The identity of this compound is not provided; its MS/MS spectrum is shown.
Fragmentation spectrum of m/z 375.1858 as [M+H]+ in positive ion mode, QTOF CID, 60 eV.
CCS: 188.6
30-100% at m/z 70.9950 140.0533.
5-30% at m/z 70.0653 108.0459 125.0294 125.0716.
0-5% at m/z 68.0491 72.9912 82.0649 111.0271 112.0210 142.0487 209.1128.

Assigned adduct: [M+H]+. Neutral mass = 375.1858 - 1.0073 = 374.1785 Da.
78 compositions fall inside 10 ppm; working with C19H26N4O2S (+2.3 ppm; RDBE 9).
Interpreting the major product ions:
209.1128 C11H17N2S+, loss of C8H10N2O2
140.0533 C7H10NS+, loss of C12H17N3O2
125.0716 C6H9N2O+, loss of C13H18N2OS
125.0294 C6H7NS+, loss of C13H20N3O2
112.0210 C5H6NS+, loss of C14H21N3O2
108.0459 C6H6NO+, loss of C13H21N3OS
70.0653 C4H8N+, loss of C15H19N3O2S; pyrrolinium (proline/pyrrolidine immonium)
The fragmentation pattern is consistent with CCCc1nc(CN2CCC(Oc3ccnc(CNC(C)=O)c3)C2)cs1, formula C19H26N4O2S.
